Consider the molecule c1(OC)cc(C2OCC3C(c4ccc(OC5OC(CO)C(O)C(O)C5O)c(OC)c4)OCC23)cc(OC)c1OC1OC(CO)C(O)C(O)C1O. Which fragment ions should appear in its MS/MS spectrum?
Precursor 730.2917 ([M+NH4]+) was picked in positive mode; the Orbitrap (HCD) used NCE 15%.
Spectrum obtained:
mass/charge	relative abundance	ion
265.107	100	C14H17O5+
235.096	59	C13H15O4+
371.148	37	C21H23O6+
205.086	13	C12H13O3+
389.158	5	C21H25O7+
180.087	4
175.076	4	C11H11O2+
353.138	3	C21H21O5+
